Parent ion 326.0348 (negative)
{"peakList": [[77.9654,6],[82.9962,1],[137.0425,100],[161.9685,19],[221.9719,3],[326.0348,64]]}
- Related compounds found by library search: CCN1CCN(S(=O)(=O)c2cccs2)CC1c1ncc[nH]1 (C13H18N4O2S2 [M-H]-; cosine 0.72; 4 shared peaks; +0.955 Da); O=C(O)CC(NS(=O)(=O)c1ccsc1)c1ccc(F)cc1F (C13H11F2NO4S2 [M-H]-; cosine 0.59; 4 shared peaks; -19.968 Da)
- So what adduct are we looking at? [M-H]-
- Molecular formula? C14H17NO2S3
- Can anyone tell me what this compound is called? N-{2-[(2-methylbenzyl)sulfanyl]ethyl}-2-thiophenesulfonamide
- Proposed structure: Cc1ccccc1CSCCNS(=O)(=O)c1cccs1
- MS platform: Orbitrap ID-X
- Which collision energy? merged NCE 20/30/60
